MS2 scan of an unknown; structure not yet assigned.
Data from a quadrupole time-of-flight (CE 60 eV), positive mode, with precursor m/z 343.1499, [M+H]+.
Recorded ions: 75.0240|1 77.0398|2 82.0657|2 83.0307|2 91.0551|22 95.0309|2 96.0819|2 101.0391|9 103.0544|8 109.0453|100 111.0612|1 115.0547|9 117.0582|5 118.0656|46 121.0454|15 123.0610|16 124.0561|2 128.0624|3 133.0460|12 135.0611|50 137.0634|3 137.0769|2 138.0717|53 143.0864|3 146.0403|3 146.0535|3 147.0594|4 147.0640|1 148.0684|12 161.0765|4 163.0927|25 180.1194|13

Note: [M+H]+ assumed; M = 343.1499 - 1.0073 = 342.1426 Da.
Candidates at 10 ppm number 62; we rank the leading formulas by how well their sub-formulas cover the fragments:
C16H21ClF2N4 +1.0 ppm, 100%
C14H17F3N6O +3.0 ppm, 100%
C16H23FN2O3S +3.7 ppm, 100%
Fragment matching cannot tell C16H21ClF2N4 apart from C16H23FN2O3S; the correct formula is C16H23FN2O3S (+3.7 ppm, RDBE 6).
Sub-formulas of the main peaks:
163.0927 C11H12F+, loss of C5H12N2O3S
138.0717 C8H9FN+, loss of C8H15NO3S
135.0611 C9H8F+, loss of C7H16N2O3S
118.0656 C8H8N+, loss of C8H16FNO3S
109.0453 C7H6F+, loss of C9H18N2O3S; fluorobenzyl
Product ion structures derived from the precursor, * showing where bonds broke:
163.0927 *CC(CC(*)C)c1ccc(F)cc1
135.0611 *CC(C*)c1ccc(F)cc1
109.0453 *C(*)c1ccc(F)cc1
Here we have 2-amino-1-[4-(4-fluorophenyl)-2-methylpyrrolidin-1-yl]-4-methanesulfonylbutan-1-one, C16H23FN2O3S, whose SMILES is CC1CC(c2ccc(F)cc2)CN1C(=O)C(N)CCS(C)(=O)=O.
